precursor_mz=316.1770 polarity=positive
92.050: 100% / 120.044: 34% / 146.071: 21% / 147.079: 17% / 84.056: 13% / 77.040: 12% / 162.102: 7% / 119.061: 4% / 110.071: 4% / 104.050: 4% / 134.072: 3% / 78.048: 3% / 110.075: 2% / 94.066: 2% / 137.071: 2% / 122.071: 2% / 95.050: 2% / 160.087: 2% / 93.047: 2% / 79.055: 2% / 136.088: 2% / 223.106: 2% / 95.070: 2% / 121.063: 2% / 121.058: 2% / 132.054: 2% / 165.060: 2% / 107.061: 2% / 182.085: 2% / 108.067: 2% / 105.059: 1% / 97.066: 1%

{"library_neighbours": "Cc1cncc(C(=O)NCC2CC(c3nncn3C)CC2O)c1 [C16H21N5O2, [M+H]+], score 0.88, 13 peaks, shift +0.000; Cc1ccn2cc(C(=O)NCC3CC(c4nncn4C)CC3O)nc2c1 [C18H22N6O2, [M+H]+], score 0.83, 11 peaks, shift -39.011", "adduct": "[M+H]+", "candidate_formulas": "C16H21N5O2 (+0.6 ppm), C11H21F4N5O (+4.8 ppm), C15H26ClN3O2 (-5.2 ppm); 23 CHNOPSFCl formulas within 10 ppm", "formula": "C16H21N5O2", "fragments": "146.071 C8H8N3+; 120.044 C7H6NO+; 92.050 C6H6N+; 84.056 C3H6N3+; 77.040 C6H5+", "rdbe": "9", "groups": "amide, alcohol, pyridine", "smiles": "Cc1ccc(C(=O)NCC2CC(c3nncn3C)CC2O)cn1", "instrument": "Bruker timsTOF Pro 2", "collision_energy": "60 eV", "ccs": "177.1"}
